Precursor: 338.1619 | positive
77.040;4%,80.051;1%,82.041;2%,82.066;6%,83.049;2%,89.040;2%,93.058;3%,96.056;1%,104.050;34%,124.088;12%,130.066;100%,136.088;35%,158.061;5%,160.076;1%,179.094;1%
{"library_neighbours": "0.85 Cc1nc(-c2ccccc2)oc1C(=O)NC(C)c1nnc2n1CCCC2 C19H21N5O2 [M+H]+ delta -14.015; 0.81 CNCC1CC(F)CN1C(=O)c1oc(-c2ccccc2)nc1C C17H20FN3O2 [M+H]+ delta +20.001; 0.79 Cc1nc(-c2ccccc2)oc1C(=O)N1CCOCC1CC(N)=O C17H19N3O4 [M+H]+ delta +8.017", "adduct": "[M+H]+", "formula": "C18H19N5O2", "precursor_ion": "C18H20N5O2+", "diagnostic_ions": "77.040 = phenyl", "smiles": "Cc1nc(-c2ccccc2)oc1C(=O)NCc1nnc2n1CCCC2", "instrument": "Bruker timsTOF Pro 2", "collision_energy": "60 eV", "ccs": "189.2"}
